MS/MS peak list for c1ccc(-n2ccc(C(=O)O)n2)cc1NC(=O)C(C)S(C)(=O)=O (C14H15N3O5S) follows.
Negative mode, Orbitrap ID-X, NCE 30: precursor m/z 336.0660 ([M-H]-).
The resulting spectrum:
78.9856 101 CH3O2S-
107.0171 268 C3H7O2S-
158.0724 32 C9H8N3-
184.0518 999 C10H6N3O-
